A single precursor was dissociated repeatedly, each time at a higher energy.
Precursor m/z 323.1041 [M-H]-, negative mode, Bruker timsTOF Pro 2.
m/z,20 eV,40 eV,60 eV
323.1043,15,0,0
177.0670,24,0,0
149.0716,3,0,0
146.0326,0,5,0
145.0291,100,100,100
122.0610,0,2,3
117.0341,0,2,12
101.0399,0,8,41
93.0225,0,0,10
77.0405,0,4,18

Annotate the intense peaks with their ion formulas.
177.0670 C9H9N2O2-; 145.0291 C9H5O2-; 117.0341 C8H5O-; 101.0399 C8H5-; 93.0225 C5H3NO-; 77.0405 C6H5-
Write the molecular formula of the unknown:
C18H16N2O4
Give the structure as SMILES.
c1cc(CNC(=O)c2cc(=O)c3ccccc3o2)cc(OCC)n1
